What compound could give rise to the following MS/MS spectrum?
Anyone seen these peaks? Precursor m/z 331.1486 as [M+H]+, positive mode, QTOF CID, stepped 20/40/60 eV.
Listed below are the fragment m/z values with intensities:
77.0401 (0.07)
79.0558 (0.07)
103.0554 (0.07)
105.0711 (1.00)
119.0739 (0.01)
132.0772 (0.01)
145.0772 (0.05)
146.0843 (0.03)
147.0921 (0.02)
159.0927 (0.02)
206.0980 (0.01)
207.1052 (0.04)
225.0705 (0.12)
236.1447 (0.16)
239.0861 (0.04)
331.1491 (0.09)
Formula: C18H22N2O2S
Smiles: Cc1cccc(CNc2cccc3c2CCN(S(C)(=O)=O)C3)c1
